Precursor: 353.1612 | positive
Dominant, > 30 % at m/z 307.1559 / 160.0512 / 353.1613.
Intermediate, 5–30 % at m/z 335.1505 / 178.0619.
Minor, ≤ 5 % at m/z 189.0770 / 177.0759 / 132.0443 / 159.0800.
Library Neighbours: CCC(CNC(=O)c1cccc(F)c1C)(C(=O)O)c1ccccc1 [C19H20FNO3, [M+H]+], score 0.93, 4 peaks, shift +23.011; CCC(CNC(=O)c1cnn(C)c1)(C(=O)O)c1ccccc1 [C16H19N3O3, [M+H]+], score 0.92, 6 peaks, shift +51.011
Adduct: [M+H]+
Formula: C19H20N4O3
Precursor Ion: C19H21N4O3+
Smiles: CCC(CNC(=O)c1ccc2c(c1)nnn2C)(C(=O)O)c1ccccc1
Instrument: Bruker timsTOF Pro 2
Collision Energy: 20 eV
Ccs: 183.7
